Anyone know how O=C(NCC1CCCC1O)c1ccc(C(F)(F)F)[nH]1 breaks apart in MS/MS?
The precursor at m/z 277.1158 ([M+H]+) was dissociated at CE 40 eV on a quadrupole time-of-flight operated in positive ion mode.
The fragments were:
162.0169 : 1.00 [C6H3F3NO+]
142.0100 : 0.58 [C6H2F2NO+]
136.0377 : 0.02 [C5H5F3N+]
114.0152 : 0.12 [C5H2F2N+]
98.0973 : 0.33 [C6H12N+]
81.0699 : 0.32 [C6H9+]
79.0542 : 0.15 [C6H7+]
77.0391 : 0.03 [C6H5+]
CCS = 160.6
